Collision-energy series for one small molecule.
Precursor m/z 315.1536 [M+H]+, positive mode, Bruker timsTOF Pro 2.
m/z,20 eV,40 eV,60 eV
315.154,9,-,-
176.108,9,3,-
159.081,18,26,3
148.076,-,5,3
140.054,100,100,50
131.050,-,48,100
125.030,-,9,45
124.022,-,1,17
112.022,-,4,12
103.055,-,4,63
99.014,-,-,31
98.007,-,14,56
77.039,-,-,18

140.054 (C7H10NS+) rules the low-energy spectrum, and 131.050 (C9H7O+) rules the high-energy one.
1. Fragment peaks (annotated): 159.081 C11H11O+, 140.054 C7H10NS+, 131.050 C9H7O+, 125.030 C6H7NS+, 124.022 C6H6NS+, 112.022 C5H6NS+, 103.055 C8H7+, 77.039 C6H5+
2. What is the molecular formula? C18H22N2OS
3. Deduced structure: CCC(C)(NC(=O)c1ccc(C2CCC2)cc1)c1nccs1
